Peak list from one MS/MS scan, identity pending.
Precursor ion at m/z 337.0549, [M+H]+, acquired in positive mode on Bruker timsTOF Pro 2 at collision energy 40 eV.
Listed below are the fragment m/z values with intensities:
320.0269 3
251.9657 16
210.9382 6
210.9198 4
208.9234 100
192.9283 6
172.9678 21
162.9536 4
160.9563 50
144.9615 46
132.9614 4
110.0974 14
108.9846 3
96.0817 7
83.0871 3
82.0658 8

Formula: C13H18Cl2N2O2S
Which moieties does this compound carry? primary amine; sulfonamide; benzene ring; piperidine; aryl chloride
Write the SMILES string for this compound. CC(N)C1CCCN(S(=O)(=O)c2c(Cl)cccc2Cl)C1
